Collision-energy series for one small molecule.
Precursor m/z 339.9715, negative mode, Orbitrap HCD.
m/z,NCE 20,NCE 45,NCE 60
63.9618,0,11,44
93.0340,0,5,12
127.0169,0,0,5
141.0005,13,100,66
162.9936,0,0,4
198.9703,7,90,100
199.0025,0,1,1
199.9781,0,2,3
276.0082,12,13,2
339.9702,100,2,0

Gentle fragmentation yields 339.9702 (C13H8Cl2N3O2S-) as the main ion, while stronger fragmentation makes 198.9703 (C7H3Cl2N3-) the main ion.
adduct: [M-H]-
fragments: 198.9703 C7H3Cl2N3-, 63.9618 O2S-
formula: C13H9Cl2N3O2S
smiles: O=S(=O)(Nc1nc2cc(Cl)c(Cl)cc2[nH]1)c1ccccc1
